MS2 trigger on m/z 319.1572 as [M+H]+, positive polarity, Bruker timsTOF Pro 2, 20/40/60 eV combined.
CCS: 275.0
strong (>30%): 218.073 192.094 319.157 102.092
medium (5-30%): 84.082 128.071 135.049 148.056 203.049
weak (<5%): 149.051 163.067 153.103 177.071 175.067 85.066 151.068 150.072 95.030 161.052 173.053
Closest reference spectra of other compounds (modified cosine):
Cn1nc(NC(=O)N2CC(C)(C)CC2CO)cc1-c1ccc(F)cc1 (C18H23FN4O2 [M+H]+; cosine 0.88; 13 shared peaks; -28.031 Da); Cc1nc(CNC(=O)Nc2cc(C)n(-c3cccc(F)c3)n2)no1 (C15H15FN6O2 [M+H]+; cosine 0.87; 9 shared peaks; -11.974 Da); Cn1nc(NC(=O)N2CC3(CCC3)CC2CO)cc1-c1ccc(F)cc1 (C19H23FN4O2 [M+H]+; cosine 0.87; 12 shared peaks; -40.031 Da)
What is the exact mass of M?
318.1492
Formula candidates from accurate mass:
C18H23ClN2O (+0.1 ppm), C16H19FN4O2 (+2.3 ppm), C19H18N4O (+5.9 ppm), C11H25F2N2O4P (-6.5 ppm), C11H17F3N8 (-9.1 ppm); 38 CHNOPSFCl formulas within 10 ppm
Which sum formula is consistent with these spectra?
C16H19FN4O2
Can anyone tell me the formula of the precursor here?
C16H20FN4O2+
Annotate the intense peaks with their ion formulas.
218.073 C11H9FN3O+, 192.094 C10H11FN3+, 175.067 C10H8FN2+, 163.067 C9H8FN2+, 128.071 C6H10NO2+, 102.092 C5H12NO+, 85.066 C5H9O+, 84.082 C5H10N+
Resolved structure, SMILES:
Cn1nc(NC(=O)N2CCCC2CO)cc1-c1ccc(F)cc1
